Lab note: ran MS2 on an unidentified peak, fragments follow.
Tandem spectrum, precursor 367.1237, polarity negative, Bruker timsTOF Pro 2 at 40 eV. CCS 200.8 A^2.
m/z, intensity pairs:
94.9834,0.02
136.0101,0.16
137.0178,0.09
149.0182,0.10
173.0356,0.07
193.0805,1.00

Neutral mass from [M-H]-: 367.1237 + 1.0073 = 368.1310 Da.
Formula: C19H20N4O2S, +0.8 ppm, RDBE 12 (one of 104 candidates at 10 ppm).
Breaking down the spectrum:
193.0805 C10H13N2S-, loss of C9H6N2O2
173.0356 C9H5N2O2-, loss of C10H14N2S
149.0182 C7H5N2S-, loss of C12H14N2O2
137.0178 C6H5N2S-, loss of C13H14N2O2
136.0101 C6H4N2S-, loss of C13H15N2O2
Candidate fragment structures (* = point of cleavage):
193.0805 *c1cc2c(C)nn(CC(C)C)c2s1
173.0356 *C(=O)Nc1ccc2oc(C)nc2c1
149.0182 *Cn1nc(C)c2cc(*)sc21
137.0178 *c1cc2c(C)nn(*)c2s1
Answer: C19H20N4O2S, c1cc(NC(=O)c2cc3c(C)nn(CC(C)C)c3s2)cc2nc(C)oc12
